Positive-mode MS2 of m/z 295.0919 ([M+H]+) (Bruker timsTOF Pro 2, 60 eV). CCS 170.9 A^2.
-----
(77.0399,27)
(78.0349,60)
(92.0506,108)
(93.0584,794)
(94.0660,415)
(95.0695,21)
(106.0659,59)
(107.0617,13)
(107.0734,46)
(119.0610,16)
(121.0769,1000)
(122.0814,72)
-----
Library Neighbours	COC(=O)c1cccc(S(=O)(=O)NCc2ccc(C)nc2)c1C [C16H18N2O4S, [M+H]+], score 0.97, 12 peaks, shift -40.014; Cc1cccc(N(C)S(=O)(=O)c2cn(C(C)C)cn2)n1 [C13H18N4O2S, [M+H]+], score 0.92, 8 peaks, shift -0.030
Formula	C14H15FN2O2S
Fragments	107.0734 C7H9N+
Smiles	Cc1ccc(CNS(=O)(=O)c2ccc(F)c(C)c2)cn1
